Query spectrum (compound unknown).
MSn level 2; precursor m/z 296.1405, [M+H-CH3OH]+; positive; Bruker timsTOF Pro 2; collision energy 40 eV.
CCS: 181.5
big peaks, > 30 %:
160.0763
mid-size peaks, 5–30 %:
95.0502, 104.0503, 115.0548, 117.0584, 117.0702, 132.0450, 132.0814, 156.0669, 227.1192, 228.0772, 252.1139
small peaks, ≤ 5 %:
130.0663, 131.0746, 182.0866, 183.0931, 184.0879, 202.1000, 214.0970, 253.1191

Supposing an [M+H-CH3OH]+ ion, M works out to 296.1405 + 31.0189 = 327.1594 Da.
There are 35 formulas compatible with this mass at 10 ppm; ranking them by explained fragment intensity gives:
C12H22N7O2P +6.7 ppm, 98%
C11H18FN9O2 +8.2 ppm, 98%
C18H21N3O3 +3.5 ppm, 96%
Parsimony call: C18H21N3O3 (+3.5 ppm, RDBE 10) beats C12H22N7O2P, which covers the fragments equally but needs more heteroatom kinds.
Peak-by-peak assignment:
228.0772 C12H10N3O2+, loss of C5H8
160.0763 C10H10NO+, loss of C7H8N2O
132.0814 C9H10N+, loss of C8H8N2O2
132.0450 C8H6NO+, loss of C9H12N2O
115.0548 C9H7+, loss of C8H11N3O2
Substructures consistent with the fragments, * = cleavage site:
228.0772 *c1nc(-c2cccc(N3CCCC3=O)c2)no1
160.0763 *c1cccc(N2CCCC2=O)c1
What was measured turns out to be COC(C)(c1nc(-c2cccc(N3CCCC3=O)c2)no1)C1CC1, i.e. C18H21N3O3.
